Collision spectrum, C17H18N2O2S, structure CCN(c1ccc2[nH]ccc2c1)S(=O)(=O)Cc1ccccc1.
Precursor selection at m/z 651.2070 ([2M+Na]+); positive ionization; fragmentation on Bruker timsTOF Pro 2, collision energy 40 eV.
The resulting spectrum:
159.0921 95 C10H11N2+
179.0145 336 C7H8NaO2S+
181.0739 44 C10H10N2Na+
337.0984 999 C17H18N2NaO2S+
Ion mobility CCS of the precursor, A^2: 236.1
